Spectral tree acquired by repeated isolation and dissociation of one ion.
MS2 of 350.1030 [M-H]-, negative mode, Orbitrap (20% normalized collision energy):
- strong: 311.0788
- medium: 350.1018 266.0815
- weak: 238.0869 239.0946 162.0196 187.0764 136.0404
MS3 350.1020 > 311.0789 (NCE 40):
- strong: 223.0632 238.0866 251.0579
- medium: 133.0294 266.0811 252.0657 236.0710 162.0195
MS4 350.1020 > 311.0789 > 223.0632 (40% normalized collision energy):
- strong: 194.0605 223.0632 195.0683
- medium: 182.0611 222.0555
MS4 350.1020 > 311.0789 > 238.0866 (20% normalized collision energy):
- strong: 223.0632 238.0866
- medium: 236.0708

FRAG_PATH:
C20H16NO5- -(C3H3)-> C17H13NO5- -(C2HO3)-> C15H12NO2-
Q: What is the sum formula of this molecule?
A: C20H17NO5
Q: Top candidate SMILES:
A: c1cc(C=CC(=O)Nc2ccccc2C(=O)O)cc(OC)c1OCC#C
